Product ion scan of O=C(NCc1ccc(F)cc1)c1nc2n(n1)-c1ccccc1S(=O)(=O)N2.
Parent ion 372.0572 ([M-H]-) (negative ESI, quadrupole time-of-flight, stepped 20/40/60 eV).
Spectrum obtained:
strong (>30%): 221.014 [C8H5N4O2S-] 372.058 [C16H11FN5O3S-]
medium (5-30%): 66.011 [C2N3-] 157.052 [C8H5N4-]
weak (<5%): 118.030 132.033 133.041 173.047
